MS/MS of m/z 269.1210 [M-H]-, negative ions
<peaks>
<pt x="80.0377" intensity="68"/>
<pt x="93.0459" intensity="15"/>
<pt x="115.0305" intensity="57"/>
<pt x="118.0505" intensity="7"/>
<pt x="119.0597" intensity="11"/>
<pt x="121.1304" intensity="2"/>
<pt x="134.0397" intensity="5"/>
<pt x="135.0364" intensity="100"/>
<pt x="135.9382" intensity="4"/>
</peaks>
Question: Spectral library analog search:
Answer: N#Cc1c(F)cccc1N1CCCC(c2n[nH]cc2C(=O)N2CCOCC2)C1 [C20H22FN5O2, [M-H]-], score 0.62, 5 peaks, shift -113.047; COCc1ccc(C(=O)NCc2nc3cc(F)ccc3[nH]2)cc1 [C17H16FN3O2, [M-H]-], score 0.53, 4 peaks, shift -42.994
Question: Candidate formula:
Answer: C15H15FN4
Question: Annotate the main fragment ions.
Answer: 135.0364 C7H4FN2-, 119.0597 C7H7N2-, 115.0305 C7H3N2-, 93.0459 C5H5N2-, 80.0377 C4H4N2-
Question: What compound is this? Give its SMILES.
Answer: N#Cc1c(F)cccc1N1CCCC(c2ccn[nH]2)C1
Question: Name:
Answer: 2-fluoro-6-[3-(1H-pyrazol-5-yl)piperidin-1-yl]benzonitrile
Question: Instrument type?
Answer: Bruker timsTOF Pro 2
Question: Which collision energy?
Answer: 60 eV
Question: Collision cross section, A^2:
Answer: 162.9
